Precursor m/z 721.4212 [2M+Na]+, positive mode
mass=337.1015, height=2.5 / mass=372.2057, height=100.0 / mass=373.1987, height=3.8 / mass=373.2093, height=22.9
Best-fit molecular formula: C19H28FN3O2. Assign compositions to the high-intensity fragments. 372.2057 C19H28FN3NaO2+. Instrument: Bruker timsTOF Pro 2. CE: 20/40/60 eV combined. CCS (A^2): 273.0.
